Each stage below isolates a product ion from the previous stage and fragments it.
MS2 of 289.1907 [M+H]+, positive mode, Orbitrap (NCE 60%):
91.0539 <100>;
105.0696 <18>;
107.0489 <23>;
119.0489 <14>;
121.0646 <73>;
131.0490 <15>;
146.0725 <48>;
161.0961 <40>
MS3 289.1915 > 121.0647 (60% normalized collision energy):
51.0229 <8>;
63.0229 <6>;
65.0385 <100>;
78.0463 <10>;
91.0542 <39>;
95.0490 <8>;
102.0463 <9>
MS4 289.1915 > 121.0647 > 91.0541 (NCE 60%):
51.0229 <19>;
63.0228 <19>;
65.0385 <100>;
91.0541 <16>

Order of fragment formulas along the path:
C17H25N2O2+ -(C9H16N2O)-> C8H9O+ -(CH2O)-> C7H7+
Formula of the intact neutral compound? C17H24N2O2. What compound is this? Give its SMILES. c1cccc(OC)c1C1CCCN1CC(=O)NCC1CC1.
